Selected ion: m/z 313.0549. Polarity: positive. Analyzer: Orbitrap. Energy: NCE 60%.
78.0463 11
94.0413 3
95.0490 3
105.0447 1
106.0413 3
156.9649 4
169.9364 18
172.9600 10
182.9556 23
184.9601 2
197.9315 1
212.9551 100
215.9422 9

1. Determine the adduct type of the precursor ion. [M+H]+
2. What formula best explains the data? C13H17BrN2O2
3. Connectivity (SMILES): COc1ccc(Br)cc1C(=O)N1CCN(C)CC1
